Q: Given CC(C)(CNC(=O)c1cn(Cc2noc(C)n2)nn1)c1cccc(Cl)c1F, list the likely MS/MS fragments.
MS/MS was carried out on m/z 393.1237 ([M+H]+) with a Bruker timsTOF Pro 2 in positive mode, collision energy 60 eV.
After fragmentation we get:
68.0132, 3 / 68.0370, 3 / 84.0553, 3 / 94.0397, 3 / 95.0480, 43 /
97.0398, 22 / 101.0386, 4 / 107.0293, 9 / 108.0374, 5 / 121.0444, 3 /
123.0672, 6 / 124.0742, 4 / 137.0580, 2 / 143.0060, 100 / 157.0213, 3
Collision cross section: 188.4
